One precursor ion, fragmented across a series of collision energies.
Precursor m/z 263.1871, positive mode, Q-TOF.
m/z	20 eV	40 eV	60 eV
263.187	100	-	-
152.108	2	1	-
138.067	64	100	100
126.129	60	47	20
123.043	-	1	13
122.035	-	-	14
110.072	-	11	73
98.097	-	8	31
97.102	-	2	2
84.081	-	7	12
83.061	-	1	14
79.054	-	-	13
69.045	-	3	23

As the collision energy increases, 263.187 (C14H23N4O+) gives way to 138.067 (C6H8N3O+) as the dominant ion.
1. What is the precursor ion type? [M+H]+
2. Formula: C14H22N4O
3. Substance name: N-(1,5-dimethyl-1H-pyrazol-3-yl)-7-azaspiro[3.5]nonane-7-carboxamide
4. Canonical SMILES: Cc1cc(NC(=O)N2CCC3(CCC3)CC2)nn1C
